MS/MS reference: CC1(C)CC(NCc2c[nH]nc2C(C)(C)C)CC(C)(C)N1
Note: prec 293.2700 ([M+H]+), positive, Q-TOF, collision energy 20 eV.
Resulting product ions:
137.108  100 (C8H13N2+) / 157.170  87 (C9H21N2+) / 293.271  16 (C17H33N4+) / 140.144  10 (C9H18N+) / 122.084  2 (C7H10N2+)
Ion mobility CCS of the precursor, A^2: 178.2
